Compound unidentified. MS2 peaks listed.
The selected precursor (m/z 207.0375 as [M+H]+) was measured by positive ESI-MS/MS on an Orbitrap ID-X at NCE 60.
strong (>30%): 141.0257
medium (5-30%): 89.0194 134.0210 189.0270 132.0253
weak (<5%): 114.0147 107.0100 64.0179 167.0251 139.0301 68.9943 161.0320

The [M+H]+ assignment implies a neutral mass of 207.0375 - 1.0073 = 206.0302 Da.
Only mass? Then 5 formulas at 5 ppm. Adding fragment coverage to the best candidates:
C7H5F3N2O2 -0.4 ppm, 98%
C8H9F2O2P -2.9 ppm, 83%
C5H10N4OS2 +3.0 ppm, 73%
For C7H5F3N2O2, m/z 68.9943 corresponds to CF3+; C8H9F2O2P offers no such fragment.
Top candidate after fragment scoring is C7H5F3N2O2 at -0.4 ppm with RDBE 5.
Main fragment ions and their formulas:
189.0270 C7H4F3N2O+, loss of water (H2O)
141.0257 C6H3F2N2+, loss of CH3FO2
Hit: 2-AMINO-4-(TRIFLUOROMETHYL)NICOTINIC ACID, C7H5F3N2O2, Nc1nccc(C(F)(F)F)c1C(=O)O
